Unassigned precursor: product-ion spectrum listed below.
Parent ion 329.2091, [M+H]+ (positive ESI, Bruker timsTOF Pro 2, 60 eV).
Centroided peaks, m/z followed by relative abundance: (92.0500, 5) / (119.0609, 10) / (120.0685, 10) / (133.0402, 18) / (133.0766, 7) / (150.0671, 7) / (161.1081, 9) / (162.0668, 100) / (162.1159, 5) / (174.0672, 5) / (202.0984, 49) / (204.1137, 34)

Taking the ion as [M+H]+, the neutral mass is 329.2091 - 1.0073 = 328.2018 Da.
Even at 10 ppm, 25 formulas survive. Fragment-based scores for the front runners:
C9H26ClFN10 +1.1 ppm, 33%
C14H25FN6O2 -1.5 ppm, 20%
C17H24N6O +2.0 ppm, 100%
C16H28F4O2 -2.2 ppm, 21%
C15H29N4O2P -3.0 ppm, 20%
The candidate C17H24N6O wins on explained fragment intensity; error +2.0 ppm, RDBE 9.
How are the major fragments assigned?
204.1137 C11H14N3O+, loss of C6H11N3
202.0984 C11H12N3O+, loss of C6H13N3
162.0668 C8H8N3O+, loss of C9H17N3
161.1081 C10H13N2+, loss of C7H12N4O
133.0402 C7H5N2O+, loss of C10H20N4
120.0685 C7H8N2+, loss of C10H17N4O
119.0609 C7H7N2+, loss of C10H18N4O
Candidate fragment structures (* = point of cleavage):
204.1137 *C(=O)NCc1ccc(N2CCCC2)nc1
202.0984 *C(=O)NCc1ccc(N2CCCC2)nc1
162.0668 *c1ccc(CNC(=O)N(*)C)cn1
161.1081 *Cc1ccc(N2CCCC2)nc1
Our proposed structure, CN(Cc1cnn(C)c1)C(=O)NCc1ccc(N2CCCC2)nc1, matches the formula C17H24N6O.
